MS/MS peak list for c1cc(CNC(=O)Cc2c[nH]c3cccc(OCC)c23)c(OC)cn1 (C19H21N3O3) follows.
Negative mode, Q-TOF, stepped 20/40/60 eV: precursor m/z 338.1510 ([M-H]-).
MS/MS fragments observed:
m/e: 131.0375 144.0463 145.0536 169.0400 187.0515 309.1128 338.1509
Height: 2.1 31.9 83.9 7.3 15.7 68.9 100.0
ann: [C8H5NO-] [C9H6NO-] [C9H7NO-] [C10H5N2O-] [C10H7N2O2-] [C17H15N3O3-] [C19H20N3O3-]
